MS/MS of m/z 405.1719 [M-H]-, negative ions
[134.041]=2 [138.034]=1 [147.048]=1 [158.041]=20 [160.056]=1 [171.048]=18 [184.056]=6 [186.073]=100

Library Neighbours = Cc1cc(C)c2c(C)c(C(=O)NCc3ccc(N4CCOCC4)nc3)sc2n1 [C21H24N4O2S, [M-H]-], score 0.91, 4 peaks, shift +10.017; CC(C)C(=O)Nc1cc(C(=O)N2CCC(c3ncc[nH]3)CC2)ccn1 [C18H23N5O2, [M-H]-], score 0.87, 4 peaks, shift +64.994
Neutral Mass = 406.1805
Formula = C23H23FN4O2
Fragments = 186.073 C12H9FN-; 184.056 C12H7FN-; 171.048 C11H6FN-; 158.041 C10H5FN-
Smiles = NC(=O)NC(CC(=O)N1CC=C(c2c[nH]c3cc(F)ccc23)CC1)c1ccccc1
Instrument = Bruker timsTOF Pro 2
Collision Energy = 60 eV
Ccs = 196.9
